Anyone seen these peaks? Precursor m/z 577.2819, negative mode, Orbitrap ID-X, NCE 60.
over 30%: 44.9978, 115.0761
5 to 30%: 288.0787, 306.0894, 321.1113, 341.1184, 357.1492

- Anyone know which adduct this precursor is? [M+HCOO]-
- Molecular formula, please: C30H41FO7
- What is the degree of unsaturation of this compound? 10
- Structure, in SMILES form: CC(C)(C)CC(=O)OCC(=O)C12OC(C)(C)OC1CC1C3CCC4=CC(=O)C=CC4(C)C3(F)C(O)CC12C
- Identified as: Triamcinolone hexacetonide
